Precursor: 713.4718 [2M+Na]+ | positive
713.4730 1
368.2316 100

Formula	C20H31N3O2
Instrument	Bruker timsTOF Pro 2
Collision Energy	stepped 20/40/60 eV
Ccs	265.6
